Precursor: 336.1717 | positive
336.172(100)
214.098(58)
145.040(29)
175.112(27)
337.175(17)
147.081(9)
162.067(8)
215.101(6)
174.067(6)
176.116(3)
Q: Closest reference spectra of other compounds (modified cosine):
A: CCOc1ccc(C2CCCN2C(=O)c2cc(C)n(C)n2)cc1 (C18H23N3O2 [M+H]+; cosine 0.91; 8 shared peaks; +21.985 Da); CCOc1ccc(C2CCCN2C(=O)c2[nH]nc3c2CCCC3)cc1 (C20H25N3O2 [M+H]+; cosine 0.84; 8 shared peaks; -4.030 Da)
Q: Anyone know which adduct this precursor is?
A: [M+H]+
Q: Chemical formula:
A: C20H21N3O2
Q: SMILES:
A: CCOc1ccc(C2CCCN2C(=O)c2cn3ccccc3n2)cc1
Q: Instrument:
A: Bruker timsTOF Pro 2
Q: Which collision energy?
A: 20 eV
Q: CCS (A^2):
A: 181.5
